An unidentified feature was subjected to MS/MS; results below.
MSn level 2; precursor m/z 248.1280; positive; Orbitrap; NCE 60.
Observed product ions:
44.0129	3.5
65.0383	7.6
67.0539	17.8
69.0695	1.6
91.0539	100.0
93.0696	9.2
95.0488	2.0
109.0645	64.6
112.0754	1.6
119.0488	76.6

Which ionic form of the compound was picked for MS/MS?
[M+H]+
Give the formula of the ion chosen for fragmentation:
C14H18NO3+
Assign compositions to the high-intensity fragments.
119.0488 C8H7O+; 91.0539 C7H7+; 67.0539 C5H7+
Assigned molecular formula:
C14H17NO3
Structure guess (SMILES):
Cc1cccc(C(=O)NC2CCC(C(=O)O)C2)c1
